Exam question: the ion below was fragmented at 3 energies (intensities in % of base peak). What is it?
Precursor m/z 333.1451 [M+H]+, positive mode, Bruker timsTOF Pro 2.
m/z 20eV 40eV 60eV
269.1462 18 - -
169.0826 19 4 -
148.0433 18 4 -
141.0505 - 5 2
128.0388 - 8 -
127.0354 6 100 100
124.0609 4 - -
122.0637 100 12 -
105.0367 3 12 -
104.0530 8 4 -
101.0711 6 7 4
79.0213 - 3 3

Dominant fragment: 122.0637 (C4H12NOS+) at low energy, 127.0354 (C7H5F2+) at high energy.
- What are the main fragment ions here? 269.1462 C14H19F2N2O+; 169.0826 C10H11F2+; 148.0433 C5H10NO2S+; 127.0354 C7H5F2+; 122.0637 C4H12NOS+; 105.0367 C4H9OS+
- What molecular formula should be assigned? C15H22F2N2O2S
- Compound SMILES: CC(CS(C)=O)NC(=O)NC(c1ccc(F)cc1F)C(C)C
